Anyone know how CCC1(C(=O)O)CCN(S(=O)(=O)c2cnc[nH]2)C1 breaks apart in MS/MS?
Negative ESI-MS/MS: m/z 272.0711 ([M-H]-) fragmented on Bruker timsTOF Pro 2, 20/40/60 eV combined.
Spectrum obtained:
#1 67.030 <10>
#2 77.966 <27>
#3 82.017 <20>
#4 129.984 <13>
#5 146.003 <65>
#6 228.081 <88>
#7 272.071 <100>
Collision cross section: 153.3
